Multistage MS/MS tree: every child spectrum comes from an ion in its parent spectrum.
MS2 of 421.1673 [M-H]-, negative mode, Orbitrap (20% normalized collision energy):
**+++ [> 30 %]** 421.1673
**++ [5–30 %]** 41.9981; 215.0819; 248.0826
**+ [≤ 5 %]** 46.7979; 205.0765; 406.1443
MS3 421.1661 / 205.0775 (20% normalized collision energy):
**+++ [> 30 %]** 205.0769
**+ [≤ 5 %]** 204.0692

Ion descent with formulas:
C26H21N4O2-, minus C12H12N2O2 gives C14H9N2-
Question: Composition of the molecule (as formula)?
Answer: C26H22N4O2
Question: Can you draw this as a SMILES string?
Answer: O(C)c1ccc2[nH]cc(CCNC(=O)c3cc(-c4ccccn4)nc4ccccc34)c2c1
Question: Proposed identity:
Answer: N-[2-(5-METHOXY-1H-INDOL-3-YL)ETHYL]-2-(PYRIDIN-2-YL)QUINOLINE-4-CARBOXAMIDE
